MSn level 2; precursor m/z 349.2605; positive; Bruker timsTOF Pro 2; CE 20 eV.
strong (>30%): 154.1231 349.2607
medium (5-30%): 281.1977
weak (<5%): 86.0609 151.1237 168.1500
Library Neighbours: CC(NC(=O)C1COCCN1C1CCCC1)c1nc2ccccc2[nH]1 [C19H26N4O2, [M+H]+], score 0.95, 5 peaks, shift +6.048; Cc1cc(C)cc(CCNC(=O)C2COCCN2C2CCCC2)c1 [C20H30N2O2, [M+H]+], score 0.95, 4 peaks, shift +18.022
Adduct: [M+H]+
Neutral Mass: 348.2525
Candidate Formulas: C16H33FN4O3 (-1.3 ppm), C19H32N4O2 (+2.0 ppm), C14H33ClN8 (+4.5 ppm), C24H32N2 (-9.5 ppm); 15 CHNOPSFCl formulas within 10 ppm
Formula: C19H32N4O2
Rdbe: 6
Smiles: Cc1nn(C)c(C)c1CC(C)NC(=O)C1COCCN1C1CCCC1
